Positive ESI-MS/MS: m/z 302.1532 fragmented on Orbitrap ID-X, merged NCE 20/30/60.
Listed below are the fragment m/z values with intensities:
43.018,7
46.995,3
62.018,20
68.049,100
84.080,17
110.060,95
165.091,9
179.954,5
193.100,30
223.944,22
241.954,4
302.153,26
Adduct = [M+H]+
Neutral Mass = 301.1460
Precursor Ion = C13H24N3O3S+
Fragments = 193.100 C7H17N2O2S+; 110.060 C6H8NO+; 84.080 C5H10N+; 68.049 C4H6N+
Diagnostic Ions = 84.080 = tetrahydropyridinium (piperidine type)
Formula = C13H23N3O3S
Rdbe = 4
Groups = tertiary amine, sulfonamide, piperidine
Smiles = Cc1noc(C)c1CN1CCCC(N(C)S(C)(=O)=O)C1
